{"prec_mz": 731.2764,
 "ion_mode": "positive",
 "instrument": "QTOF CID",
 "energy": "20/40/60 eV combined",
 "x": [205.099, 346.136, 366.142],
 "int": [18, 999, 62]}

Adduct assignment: [2M+H]+. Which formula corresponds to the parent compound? C18H18F3N3O2. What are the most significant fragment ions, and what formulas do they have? 366.142 C18H19F3N3O2+, 346.136 C18H18F2N3O2+. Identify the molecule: 6-methyl-4-{4-[4-(trifluoromethyl)phenyl]piperazine-1-carbonyl}pyridin-2-ol. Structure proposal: Cc1cc(C(=O)N2CCN(c3ccc(C(F)(F)F)cc3)CC2)cc(O)n1.
